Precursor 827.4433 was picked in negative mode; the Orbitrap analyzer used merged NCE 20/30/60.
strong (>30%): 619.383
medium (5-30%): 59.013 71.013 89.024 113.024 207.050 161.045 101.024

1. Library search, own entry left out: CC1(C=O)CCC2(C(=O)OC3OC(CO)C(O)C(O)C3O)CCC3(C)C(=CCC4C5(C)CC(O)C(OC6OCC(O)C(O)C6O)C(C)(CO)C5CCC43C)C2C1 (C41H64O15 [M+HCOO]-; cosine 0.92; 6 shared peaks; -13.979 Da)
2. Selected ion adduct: [M+HCOO]-
3. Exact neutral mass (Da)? 782.4453
4. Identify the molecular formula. C41H66O14
5. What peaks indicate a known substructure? 113.024 = hexuronic-acid or hexose ring fragment, 59.013 = acetate or sugar cross-ring ion
6. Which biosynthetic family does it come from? Terpenoids / Triterpenoids / Oleanane triterpenoids
7. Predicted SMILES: CC1(C)CCC2(C(=O)OC3OC(CO)C(O)C(O)C3O)CCC3(C)C(=CCC4C5(C)CC(O)C(OC6OCC(O)C(O)C6O)C(C)(CO)C5CCC43C)C2C1
8. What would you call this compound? 3-Ara-28-Glc-Bayogenin
9. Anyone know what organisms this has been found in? Medicago arabica
